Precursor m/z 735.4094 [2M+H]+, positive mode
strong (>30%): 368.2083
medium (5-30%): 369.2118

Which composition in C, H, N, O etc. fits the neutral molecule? C20H25N5O2. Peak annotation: 368.2083 C20H26N5O2+. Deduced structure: CC(C)(C)n1cc(C(=O)NC2CC(=O)N(C3CC3c3ccccc3)C2)nn1. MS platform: Bruker timsTOF Pro 2. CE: 20 eV. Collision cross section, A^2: 271.6.
